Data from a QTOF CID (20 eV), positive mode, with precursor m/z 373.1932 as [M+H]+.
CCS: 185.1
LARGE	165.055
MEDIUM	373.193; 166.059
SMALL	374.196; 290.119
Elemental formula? C21H25FN2O3. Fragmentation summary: 165.055 C9H9O3+. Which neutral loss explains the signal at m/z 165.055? C12H17FN2. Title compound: 1-(2,4-dimethoxybenzoyl)-N-[(2-fluorophenyl)methyl]piperidin-4-amine. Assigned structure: COc1ccc(C(=O)N2CCC(NCc3ccccc3F)CC2)c(OC)c1.
